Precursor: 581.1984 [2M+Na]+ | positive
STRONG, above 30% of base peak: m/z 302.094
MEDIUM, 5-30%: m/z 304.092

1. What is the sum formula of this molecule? C13H17N3O2S
2. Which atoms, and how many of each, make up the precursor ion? C26H34N6NaO4S2+
3. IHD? 7
4. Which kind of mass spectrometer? Bruker timsTOF Pro 2
5. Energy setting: 20 eV
6. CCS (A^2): 240.3
